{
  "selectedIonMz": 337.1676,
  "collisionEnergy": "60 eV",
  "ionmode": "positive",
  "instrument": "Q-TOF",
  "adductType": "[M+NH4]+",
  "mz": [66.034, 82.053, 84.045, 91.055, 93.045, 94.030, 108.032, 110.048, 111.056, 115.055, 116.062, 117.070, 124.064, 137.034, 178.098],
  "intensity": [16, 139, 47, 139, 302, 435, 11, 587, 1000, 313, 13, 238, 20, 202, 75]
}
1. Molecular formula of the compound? C16H21N3O2S
2. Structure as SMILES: CCc1cnc(CN(C)C(=O)NCCc2cccc(O)c2)s1
